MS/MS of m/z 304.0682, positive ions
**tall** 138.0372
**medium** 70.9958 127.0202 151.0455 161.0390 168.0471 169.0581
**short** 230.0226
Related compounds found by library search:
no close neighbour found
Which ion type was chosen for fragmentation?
[M+H]+
Neutral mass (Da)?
303.0599
Candidate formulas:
C9H10FN5O6 (-1.9 ppm), C10H17ClF2NO3P (+2.2 ppm), C12H17NO4S2 (+3.4 ppm), C11H10N7O2P (-8.0 ppm), C12H10ClN7O (-8.6 ppm); 52 CHNOPSFCl formulas within 10 ppm
Molecular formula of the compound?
C12H17NO4S2
Precursor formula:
C12H18NO4S2+
Which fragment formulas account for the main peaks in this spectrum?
168.0471 C8H10NOS+, 151.0455 C8H9NS+, 138.0372 C7H8NS+, 127.0202 C6H7OS+, 70.9958 C3H3S+
Groups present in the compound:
sulfonamide, morpholine, thiophene
Best-matching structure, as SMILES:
O=S(=O)(C1CCOC1)N1CCOC(c2cccs2)C1
Which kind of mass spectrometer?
Bruker timsTOF Pro 2
Collision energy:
40 eV
Collision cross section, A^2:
160.7
